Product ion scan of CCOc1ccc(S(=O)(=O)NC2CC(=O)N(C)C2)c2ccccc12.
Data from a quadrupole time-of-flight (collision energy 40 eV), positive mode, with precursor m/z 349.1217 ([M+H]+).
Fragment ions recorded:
strong (>30%): 159.0448 143.0497 [C10H7O+] 171.0807 [C12H11O+]
medium (5-30%): 115.0548 [C9H7+] 131.0500 187.0760 117.0705 [C9H9+]
weak (<5%): 118.0743 144.0808 105.0330
Collision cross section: 181.2
